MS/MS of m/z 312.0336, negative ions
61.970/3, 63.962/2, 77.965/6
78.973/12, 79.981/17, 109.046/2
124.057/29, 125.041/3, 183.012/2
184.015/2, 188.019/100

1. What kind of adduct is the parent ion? [M-H]-
2. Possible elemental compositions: C19H8ClN3 (+0.6 ppm), C14H13F2NOS2 (+0.7 ppm), C9H11N7O2S2 (-2.2 ppm), C13H12FNO5S (-3.7 ppm); 38 CHNOPSFCl formulas within 5 ppm
3. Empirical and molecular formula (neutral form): C13H12FNO5S
4. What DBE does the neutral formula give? 8
5. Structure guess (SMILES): Cc1cc(F)ccc1S(=O)(=O)NCc1ccc(C(=O)O)o1
6. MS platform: Orbitrap ID-X
7. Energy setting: NCE 60
